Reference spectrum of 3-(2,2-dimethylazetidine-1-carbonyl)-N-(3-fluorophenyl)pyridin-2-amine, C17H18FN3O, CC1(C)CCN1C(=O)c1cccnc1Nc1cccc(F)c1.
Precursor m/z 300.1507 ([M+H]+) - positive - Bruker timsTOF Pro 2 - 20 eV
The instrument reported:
215.062 97 C12H8FN2O+
232.089 10 C12H11FN3O+
244.089 100 C13H11FN3O+
300.151 63 C17H19FN3O+
